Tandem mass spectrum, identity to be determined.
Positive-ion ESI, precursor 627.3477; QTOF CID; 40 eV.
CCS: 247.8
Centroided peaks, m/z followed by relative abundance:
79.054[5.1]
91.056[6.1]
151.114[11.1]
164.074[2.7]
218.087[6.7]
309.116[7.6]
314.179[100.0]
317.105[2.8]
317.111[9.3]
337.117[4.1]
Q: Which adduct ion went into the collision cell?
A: [2M+H]+
Q: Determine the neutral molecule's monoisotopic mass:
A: 313.1712
Q: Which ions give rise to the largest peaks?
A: 314.179 C16H28NO3S+, 91.056 C7H7+, 79.054 C6H7+
Q: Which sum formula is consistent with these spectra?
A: C16H27NO3S
Q: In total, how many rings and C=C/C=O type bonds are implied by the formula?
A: 4
Q: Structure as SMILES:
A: O=C(NCC1CCCCS1(=O)=O)C1CC1C1CCCCC1
